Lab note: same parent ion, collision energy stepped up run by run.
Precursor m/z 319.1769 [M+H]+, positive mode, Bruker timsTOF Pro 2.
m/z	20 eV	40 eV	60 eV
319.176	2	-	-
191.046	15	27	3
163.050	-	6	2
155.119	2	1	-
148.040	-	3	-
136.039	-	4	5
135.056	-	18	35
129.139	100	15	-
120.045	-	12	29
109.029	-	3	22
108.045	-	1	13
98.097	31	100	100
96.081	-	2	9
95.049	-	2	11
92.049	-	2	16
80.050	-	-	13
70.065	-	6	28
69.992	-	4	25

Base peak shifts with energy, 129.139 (C7H17N2+) first, then 98.097 (C6H12N+) at the top of the ramp.
formula	C16H22N4O3
name	1-methyl-3-[5-(2-methylfuran-3-yl)-1,2-oxazol-3-yl]-1-(1-methylpiperidin-4-yl)urea
smiles	Cc1occc1-c1cc(NC(=O)N(C)C2CCN(C)CC2)no1
